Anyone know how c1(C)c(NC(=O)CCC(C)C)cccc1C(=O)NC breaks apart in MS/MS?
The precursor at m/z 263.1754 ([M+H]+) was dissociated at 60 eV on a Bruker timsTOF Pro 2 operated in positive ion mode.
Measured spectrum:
abundant, 30-100%: [93.0578; 91.0545 [C7H7+]]
less abundant, 5-30%: [79.0544 [C6H7+]; 108.0812 [C7H10N+]; 77.0390 [C6H5+]; 106.0655 [C7H8N+]; 81.0704 [C6H9+]]
low abundance, 0-5%: [65.0390 [C5H5+]; 92.0501; 134.0597 [C8H8NO+]; 147.0687 [C9H9NO+]]
